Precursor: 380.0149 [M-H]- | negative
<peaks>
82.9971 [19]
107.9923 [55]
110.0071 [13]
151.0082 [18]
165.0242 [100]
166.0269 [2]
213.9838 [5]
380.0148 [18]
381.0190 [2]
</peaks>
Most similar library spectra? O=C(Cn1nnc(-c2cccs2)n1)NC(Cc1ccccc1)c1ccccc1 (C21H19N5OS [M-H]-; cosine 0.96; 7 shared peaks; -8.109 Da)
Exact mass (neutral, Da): 381.0218
Chemical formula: C15H13Cl2N5OS
Give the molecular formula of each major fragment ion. 213.9838 C9H6Cl2NO-, 151.0082 C5H3N4S-, 82.9971 C4H3S-
SMILES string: O=C(Cn1nnc(-c2cccs2)n1)NCCc1ccc(Cl)cc1Cl
Which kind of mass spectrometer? Bruker timsTOF Pro 2
Collision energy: 20 eV
CCS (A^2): 185.1
